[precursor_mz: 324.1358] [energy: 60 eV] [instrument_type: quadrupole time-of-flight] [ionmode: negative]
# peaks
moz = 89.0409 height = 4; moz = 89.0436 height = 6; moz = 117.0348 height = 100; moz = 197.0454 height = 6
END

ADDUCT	[M-H]-
NEUTRAL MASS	325.1426
CANDIDATE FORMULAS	C18H19N3O3 (+1.3 ppm), C16H24NO4P (-3.7 ppm), C12H20N7O2P (+4.5 ppm), C13H28ClN3S2 (+5.4 ppm); 38 CHNOPSFCl formulas within 10 ppm
FORMULA	C18H19N3O3
GROUPS	amide; benzene ring; furan; pyrazole
SMILES	Cn1cc(C2OCCCC2NC(=O)c2coc3ccccc23)cn1
